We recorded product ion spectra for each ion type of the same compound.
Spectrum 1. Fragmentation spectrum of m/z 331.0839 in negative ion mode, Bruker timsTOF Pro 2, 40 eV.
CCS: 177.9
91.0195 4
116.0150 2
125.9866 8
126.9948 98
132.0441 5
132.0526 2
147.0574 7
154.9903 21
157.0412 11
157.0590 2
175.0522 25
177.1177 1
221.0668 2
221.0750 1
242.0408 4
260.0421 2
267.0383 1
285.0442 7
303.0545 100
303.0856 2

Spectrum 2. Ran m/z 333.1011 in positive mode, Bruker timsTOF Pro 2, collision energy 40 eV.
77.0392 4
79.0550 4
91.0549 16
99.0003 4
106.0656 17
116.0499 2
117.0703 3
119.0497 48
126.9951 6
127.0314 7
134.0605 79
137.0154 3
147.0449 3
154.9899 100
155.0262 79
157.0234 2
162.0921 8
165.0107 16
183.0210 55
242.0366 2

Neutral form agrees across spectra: 332.0912 from 331.0839 as [M-H]-; 332.0938 from 333.1011 as [M+H]+.
Question: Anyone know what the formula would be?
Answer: C17H17ClN2O3
Question: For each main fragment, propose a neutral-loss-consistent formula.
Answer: from the [M+H]+ precursor, 183.0210 C9H8ClO2+; 155.0262 C8H8ClO+; 154.9899 C7H4ClO2+; 134.0605 C8H8NO+; 119.0497 C8H7O+
Question: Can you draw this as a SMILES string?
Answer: CCOc1cc(Cl)ccc1C(=O)NCc1cccc(C(N)=O)c1
